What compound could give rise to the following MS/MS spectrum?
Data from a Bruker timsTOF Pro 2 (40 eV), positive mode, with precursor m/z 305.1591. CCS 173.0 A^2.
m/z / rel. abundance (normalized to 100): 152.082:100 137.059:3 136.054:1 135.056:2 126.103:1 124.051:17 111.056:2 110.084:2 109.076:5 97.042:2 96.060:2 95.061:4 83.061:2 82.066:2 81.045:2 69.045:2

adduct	[M+H]+
formula	C13H19F3N4O
smiles	CCc1nn(C)cc1NC(=O)NC(C)(C1CC1)C(F)(F)F
